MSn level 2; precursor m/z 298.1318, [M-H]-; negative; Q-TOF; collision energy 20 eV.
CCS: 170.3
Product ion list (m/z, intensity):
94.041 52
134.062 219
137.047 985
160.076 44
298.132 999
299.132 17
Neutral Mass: 299.1382
Precursor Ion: C15H16N5O2-
Fragments: 160.076 C10H10NO-; 137.047 C5H5N4O-; 134.062 C8H8NO-; 94.041 C4H4N3-
Formula: C15H17N5O2
Rdbe: 10
Groups: amide; phenol; aniline nitrogen; benzene ring; piperazine
Smiles: c1(O)ccccc1N1CCN(c2cncc(C(N)=O)n2)CC1
